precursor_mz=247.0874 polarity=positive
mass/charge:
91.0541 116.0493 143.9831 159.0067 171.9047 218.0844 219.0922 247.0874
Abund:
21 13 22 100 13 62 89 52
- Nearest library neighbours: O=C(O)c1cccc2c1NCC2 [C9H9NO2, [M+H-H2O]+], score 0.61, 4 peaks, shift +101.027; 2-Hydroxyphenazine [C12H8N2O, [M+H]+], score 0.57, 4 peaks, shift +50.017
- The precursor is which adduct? [M+H]+
- Neutral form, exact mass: 246.0793
- Formula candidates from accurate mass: C8H12ClFN6 (+2.1 ppm), C16H10N2O (+3.3 ppm), C6H11FN8S (-4.1 ppm); 10 CHNOPSFCl formulas within 5 ppm
- Proposed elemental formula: C16H10N2O
- Fragmentation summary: 219.0922 C15H11N2+, 218.0844 C15H10N2+
- Which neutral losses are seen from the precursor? CO (carbon monoxide) to 219.0922
- Candidate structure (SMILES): Oc1cc2nc3ccccc3nc2c2ccccc12
- Instrument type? Orbitrap ID-X
- Energy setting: NCE 60
